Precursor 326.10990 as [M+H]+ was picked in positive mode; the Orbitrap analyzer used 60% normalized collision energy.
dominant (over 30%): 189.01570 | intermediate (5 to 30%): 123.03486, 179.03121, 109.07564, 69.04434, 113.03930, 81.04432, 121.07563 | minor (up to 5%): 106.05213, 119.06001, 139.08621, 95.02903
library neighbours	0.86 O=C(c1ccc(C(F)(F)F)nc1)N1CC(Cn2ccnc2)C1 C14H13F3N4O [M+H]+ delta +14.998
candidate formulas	C12H15N5O6 (+1.2 ppm), C13H11N9O2 (-2.9 ppm), C15H14F3N3O2 (-3.7 ppm), C14H20N3O2PS (+3.8 ppm); 30 CHNOPSFCl formulas within 5 ppm
formula	C15H14F3N3O2
fragments	189.01570 C8H4F3O2+, 121.07563 C7H9N2+, 119.06001 C7H7N2+, 109.07564 C6H9N2+, 106.05213 C6H6N2+, 81.04432 C4H5N2+, 69.04434 C3H5N2+
smiles	O=C(c1cccc(OC(F)(F)F)c1)N1CC(Cn2ccnc2)C1
name	1-({1-[3-(trifluoromethoxy)benzoyl]azetidin-3-yl}methyl)-1H-imidazole
